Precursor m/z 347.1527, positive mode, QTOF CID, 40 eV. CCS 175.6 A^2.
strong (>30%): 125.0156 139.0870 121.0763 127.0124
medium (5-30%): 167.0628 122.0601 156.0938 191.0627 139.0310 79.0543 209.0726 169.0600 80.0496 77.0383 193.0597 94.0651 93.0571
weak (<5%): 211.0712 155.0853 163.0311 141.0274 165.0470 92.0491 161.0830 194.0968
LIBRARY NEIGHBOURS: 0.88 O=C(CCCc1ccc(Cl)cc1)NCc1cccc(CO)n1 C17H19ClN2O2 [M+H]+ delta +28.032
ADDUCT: [M+H]+
NEUTRAL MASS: 346.1448
CANDIDATE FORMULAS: C19H23ClN2O2 (+1.8 ppm), C14H24Cl2N6 (+4.3 ppm), C13H25ClF2N2O4 (-4.8 ppm); 72 CHNOPSFCl formulas within 10 ppm
FORMULA: C19H23ClN2O2
SMILES: CC(C)(CC(=O)NCc1cccc(CO)n1)Cc1ccc(Cl)cc1
NAME: 4-(4-chlorophenyl)-N-{[6-(hydroxymethyl)pyridin-2-yl]methyl}-3,3-dimethylbutanamide
